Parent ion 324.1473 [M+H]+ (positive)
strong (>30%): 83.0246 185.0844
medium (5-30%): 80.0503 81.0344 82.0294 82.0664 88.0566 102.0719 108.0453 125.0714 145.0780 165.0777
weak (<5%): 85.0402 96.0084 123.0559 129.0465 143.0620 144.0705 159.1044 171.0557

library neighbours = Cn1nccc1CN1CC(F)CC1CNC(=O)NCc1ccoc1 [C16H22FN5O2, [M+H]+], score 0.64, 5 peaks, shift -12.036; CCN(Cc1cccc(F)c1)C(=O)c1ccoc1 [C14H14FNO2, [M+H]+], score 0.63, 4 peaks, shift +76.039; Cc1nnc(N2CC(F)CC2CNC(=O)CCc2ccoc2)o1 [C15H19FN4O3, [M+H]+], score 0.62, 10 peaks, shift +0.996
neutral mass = 323.1394
formula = C14H18FN5O3
fragments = 185.0844 C7H10FN4O+; 145.0780 C6H10FN2O+; 125.0714 C6H9N2O+; 102.0719 C5H9FN+; 82.0664 C5H8N+
groups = urea, pyrrolidine, furan
smiles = Cc1nnc(N2CC(F)CC2CNC(=O)NCc2ccoc2)o1
instrument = Bruker timsTOF Pro 2
collision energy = 60 eV
ccs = 174.9
